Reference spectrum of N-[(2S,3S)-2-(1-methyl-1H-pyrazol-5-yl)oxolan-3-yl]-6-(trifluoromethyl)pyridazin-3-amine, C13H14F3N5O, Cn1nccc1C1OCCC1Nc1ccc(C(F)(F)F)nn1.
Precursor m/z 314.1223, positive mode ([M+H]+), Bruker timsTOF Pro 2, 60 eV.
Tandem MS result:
83.0609/100.0 | 95.0608/66.5 | 151.0869/49.6 | 109.0401/31.7 | 118.0528/20.2 | 69.0341/19.0 | 176.0436/16.7 | 128.0311/14.9
CCS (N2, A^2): 165.8
